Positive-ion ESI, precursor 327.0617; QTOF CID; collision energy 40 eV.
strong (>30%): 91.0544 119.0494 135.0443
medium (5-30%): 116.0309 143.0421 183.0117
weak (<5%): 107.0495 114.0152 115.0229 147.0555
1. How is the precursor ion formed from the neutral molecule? [M+H]+
2. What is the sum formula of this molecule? C14H12F2N2O3S
3. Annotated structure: CN(c1ncc(F)cc1F)S(=O)(=O)c1ccc2c(c1)CCO2
4. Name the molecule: N-(3,5-difluoropyridin-2-yl)-N-methyl-2,3-dihydro-1-benzofuran-5-sulfonamide
